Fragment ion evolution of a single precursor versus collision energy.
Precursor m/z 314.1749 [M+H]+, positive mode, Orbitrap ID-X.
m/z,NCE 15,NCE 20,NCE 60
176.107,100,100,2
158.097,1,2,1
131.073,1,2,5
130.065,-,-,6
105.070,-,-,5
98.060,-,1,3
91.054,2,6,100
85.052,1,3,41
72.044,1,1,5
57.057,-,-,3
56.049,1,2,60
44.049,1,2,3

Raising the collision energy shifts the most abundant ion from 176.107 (C11H14NO+) to 91.054 (C7H7+).
FRAGMENTS	176.107 C11H14NO+, 91.054 C7H7+, 85.052 C4H7NO+, 56.049 C3H6N+
FORMULA	C19H23NO3
CLASS	Phenol ethers
SMILES	c1cccc(OCC)c1OC(c1ccccc1)C1CNCCO1
NAME	Reboxetine
